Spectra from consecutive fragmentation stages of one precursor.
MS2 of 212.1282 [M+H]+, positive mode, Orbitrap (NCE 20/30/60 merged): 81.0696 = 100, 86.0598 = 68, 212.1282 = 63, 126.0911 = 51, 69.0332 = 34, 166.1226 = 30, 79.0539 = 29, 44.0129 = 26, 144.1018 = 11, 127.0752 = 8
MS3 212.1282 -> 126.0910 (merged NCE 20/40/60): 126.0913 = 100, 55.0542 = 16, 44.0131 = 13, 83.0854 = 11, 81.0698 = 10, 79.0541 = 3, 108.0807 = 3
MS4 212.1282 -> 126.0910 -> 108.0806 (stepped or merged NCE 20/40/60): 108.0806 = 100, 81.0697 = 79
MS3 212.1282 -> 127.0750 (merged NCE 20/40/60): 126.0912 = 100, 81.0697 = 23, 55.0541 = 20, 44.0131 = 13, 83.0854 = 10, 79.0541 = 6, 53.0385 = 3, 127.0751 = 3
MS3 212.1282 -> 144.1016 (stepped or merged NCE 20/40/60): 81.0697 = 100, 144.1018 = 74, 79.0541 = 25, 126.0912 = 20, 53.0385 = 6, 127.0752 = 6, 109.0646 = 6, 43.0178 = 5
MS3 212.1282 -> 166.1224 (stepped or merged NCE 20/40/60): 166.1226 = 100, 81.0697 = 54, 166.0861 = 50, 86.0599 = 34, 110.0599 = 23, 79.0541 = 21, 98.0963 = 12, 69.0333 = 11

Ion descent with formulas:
C11H18NO3+ -(C4H6O2)-> C7H12NO+ -(H2O)-> C7H10N+
C11H18NO3+ -(C4H7NO)-> C7H11O2+
C11H18NO3+ -(C4H4O)-> C7H14NO2+
C11H18NO3+ -(CH2O2)-> C10H16NO+
FORMULA: C11H17NO3
SMILES: O=C(NC1CCC(C(=O)O)CC1)C1CC1
NAME: 4-cyclopropaneamidocyclohexane-1-carboxylic acid
